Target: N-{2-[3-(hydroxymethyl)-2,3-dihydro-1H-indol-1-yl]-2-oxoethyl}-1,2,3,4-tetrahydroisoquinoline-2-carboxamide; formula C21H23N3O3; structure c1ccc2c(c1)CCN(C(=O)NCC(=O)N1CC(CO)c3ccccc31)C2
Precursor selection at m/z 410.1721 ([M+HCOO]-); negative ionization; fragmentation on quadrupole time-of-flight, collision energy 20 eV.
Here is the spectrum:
**Strong** 215.083 233.093 334.157 364.168
**Medium** 201.067
**Weak** 100.005 346.159
CCS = 196.3
